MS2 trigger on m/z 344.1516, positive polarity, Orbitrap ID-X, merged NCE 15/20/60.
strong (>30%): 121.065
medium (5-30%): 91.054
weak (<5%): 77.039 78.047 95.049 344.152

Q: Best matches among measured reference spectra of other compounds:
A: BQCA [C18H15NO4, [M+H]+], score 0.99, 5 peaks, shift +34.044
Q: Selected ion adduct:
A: [M+H]+
Q: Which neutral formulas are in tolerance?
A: C9H19F6N5O2 (+0.1 ppm), C17H18FN5O2 (-0.4 ppm), C9H22FN7O4S (+1.5 ppm), C20H25NS2 (+4.3 ppm); 26 CHNOPSFCl formulas within 5 ppm
Q: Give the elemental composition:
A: C17H18FN5O2
Q: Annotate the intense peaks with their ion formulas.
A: 121.065 C8H9O+; 95.049 C6H7O+; 91.054 C7H7+
Q: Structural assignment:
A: COc1ccc(Cn2ccc(NC(=O)c3cnn(CCF)c3)n2)cc1
